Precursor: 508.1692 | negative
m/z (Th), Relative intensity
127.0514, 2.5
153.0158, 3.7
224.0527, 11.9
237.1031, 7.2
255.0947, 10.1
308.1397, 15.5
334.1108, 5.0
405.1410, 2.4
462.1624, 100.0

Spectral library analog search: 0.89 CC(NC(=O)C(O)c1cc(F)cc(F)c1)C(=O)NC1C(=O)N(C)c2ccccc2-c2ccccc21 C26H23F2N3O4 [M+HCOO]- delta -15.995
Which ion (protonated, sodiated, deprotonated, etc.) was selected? [M+HCOO]-
What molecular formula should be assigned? C26H23F2N3O3
Structure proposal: CC(NC(=O)Cc1cc(F)cc(F)c1)C(=O)NC1C(=O)N(C)c2ccccc2-c2ccccc21
Instrument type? Orbitrap ID-X
Which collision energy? NCE 15%
